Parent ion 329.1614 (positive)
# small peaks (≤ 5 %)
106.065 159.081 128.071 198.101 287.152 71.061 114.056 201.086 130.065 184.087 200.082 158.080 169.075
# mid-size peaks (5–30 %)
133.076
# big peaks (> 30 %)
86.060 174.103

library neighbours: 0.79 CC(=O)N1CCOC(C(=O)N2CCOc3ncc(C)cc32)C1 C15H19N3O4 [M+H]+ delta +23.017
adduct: [M+H]+
formula: C17H20N4O3
fragments: 174.103 C10H12N3+, 128.071 C6H10NO2+, 86.060 C4H8NO+
smiles: CC(=O)N1CCOC(C(=O)Nc2cn(C)nc2-c2ccccc2)C1
instrument: Bruker timsTOF Pro 2
collision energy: 40 eV
ccs: 174.8
